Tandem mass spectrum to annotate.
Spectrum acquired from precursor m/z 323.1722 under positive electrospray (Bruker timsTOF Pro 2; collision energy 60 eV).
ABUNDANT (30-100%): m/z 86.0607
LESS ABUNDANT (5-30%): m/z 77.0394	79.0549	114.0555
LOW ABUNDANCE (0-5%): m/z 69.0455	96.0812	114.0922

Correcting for [M+H]+, the parent compound comes out at 323.1722 - 1.0073 = 322.1649 Da.
Candidate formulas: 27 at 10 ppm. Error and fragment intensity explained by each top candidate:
C12H23FN4O5 -1.0 ppm, 100%
C15H22N4O4 +2.5 ppm, 100%
C13H19FN8O -5.2 ppm, 100%
C20H22N2O2 -9.9 ppm, 100%
Tie-break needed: C15H22N4O4 = C20H22N2O2 on fragment coverage. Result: C15H22N4O4 (+2.5 ppm, RDBE 7).
Explaining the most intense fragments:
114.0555 C5H8NO2+, loss of C10H15N3O2
96.0812 C6H10N+, loss of C9H13N3O4
86.0607 C4H8NO+, loss of C11H15N3O3
79.0549 C6H7+, loss of C9H16N4O4
77.0394 C6H5+, loss of C9H18N4O4
69.0455 C3H5N2+, loss of C12H18N2O4
Product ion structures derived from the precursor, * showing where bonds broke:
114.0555 *CN1CCOCC1=O
69.0455 *n1cccn1
This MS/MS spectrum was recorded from O=C(CN1CCOCC1=O)NC1CC(Cn2cccn2)CC1O, which has the formula C15H22N4O4.
Some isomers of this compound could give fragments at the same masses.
